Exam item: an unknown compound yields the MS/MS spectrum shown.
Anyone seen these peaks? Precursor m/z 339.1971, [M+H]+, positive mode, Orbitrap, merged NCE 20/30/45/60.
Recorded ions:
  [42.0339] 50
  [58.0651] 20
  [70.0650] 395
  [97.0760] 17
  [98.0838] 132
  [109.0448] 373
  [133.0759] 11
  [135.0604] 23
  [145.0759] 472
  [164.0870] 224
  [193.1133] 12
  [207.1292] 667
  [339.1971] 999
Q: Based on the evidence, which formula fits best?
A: C20H23FN4
Q: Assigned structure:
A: Cn1c(CN2CCN(Cc3cccc(F)c3)CC2)nc2ccccc21
